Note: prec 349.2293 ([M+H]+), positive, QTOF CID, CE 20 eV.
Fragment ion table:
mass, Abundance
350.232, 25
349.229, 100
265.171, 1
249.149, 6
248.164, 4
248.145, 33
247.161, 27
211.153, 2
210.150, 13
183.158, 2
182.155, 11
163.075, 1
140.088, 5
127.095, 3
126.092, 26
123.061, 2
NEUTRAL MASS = 348.2213
PRECURSOR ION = C20H30FN2O2+
FRAGMENTS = 248.145 C15H19FNO+; 247.161 C15H20FN2+; 210.150 C12H20NO2+; 182.155 C11H20NO+; 140.088 C8H11FN+; 126.092 C7H12NO+
FORMULA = C20H29FN2O2
RDBE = 7
GROUPS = amide; benzene ring; aryl fluoride
SMILES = CC(C)(C)C(=O)NC1CCC(C(=O)NCCc2cccc(F)c2)CC1
